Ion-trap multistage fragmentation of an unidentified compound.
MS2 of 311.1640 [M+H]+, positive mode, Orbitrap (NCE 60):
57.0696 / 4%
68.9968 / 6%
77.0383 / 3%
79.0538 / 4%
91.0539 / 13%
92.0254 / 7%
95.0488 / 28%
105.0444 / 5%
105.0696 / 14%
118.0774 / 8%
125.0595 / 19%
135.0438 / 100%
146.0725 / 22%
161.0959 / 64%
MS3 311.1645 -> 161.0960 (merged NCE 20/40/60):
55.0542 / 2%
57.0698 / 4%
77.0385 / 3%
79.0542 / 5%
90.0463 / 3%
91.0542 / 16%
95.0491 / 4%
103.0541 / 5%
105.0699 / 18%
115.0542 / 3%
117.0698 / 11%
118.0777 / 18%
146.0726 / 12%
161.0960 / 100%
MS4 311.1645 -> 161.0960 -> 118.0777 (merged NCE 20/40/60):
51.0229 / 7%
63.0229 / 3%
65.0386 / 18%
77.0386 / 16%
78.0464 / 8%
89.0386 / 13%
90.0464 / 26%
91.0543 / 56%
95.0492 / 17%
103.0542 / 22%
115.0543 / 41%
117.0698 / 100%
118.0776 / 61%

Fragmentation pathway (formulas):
C20H23O3+ -(C9H10O2)-> C11H13O+ -(C2H3O)-> C9H10+
formula	C20H22O3
class	Phenylpropanoids and polyketides > Linear 1,3-diarylpropanoids > Chalcones and dihydrochalcones
smiles	COc1ccc(C(=O)CC(=O)c2ccc(C(C)(C)C)cc2)cc1
name	Avobenzone
